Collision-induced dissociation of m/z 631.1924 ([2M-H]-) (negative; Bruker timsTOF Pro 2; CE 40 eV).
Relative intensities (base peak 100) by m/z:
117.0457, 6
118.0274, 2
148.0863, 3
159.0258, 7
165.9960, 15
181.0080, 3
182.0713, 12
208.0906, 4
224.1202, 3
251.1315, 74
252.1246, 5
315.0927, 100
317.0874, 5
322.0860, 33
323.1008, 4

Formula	C15H16N4O2S
Fragments	181.0080 C7H5N2O2S-, 165.9960 C7H4NO2S-, 148.0863 C8H10N3-, 117.0457 C7H5N2-
Smiles	N#Cc1ccccc1S(=O)(=O)N1CCCC(c2ccn[nH]2)C1
